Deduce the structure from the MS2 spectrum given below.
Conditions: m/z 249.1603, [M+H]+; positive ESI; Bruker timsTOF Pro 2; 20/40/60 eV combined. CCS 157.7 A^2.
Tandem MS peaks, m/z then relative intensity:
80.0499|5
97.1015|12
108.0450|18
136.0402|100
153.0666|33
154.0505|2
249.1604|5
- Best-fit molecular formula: C14H20N2O2
- Canonical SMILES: CC(NC(=O)c1ncoc1C1CC1)C1CCCC1
